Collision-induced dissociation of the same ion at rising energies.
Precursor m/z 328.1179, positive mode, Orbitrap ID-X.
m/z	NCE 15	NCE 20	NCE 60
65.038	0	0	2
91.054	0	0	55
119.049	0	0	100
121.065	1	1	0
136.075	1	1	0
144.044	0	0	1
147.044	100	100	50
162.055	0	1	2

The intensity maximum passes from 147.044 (C9H7O2+) at low energy to 119.049 (C8H7O+) at high energy.
How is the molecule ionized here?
[M+H]+
Composition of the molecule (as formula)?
C18H17NO5
So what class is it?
Organic acids and derivatives > Carboxylic acids and derivatives > Amino acids, peptides, and analogues
Connectivity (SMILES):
O=C(C=Cc1ccc(O)cc1)NC(Cc1ccc(O)cc1)C(=O)O
Known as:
(2S)-3-(4-hydroxyphenyl)-2-[3-(4-hydroxyphenyl)prop-2-enamido]propanoic acid
